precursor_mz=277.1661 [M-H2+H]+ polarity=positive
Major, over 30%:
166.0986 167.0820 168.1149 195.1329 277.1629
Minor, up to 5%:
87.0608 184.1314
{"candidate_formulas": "C14H22N4O2 (+0.7 ppm), C14H30OS2 (+2.4 ppm), C12H21F3N4 (+9.5 ppm); 8 CHNOPSFCl formulas within 10 ppm", "formula": "C14H22N4O2", "fragments": "195.1329 C10H17N3O+", "smiles": "CCCc1ncc(CNC(=O)N2CC3CCC2CN3)o1", "instrument": "Bruker timsTOF Pro 2", "collision_energy": "20 eV", "ccs": "142.8"}
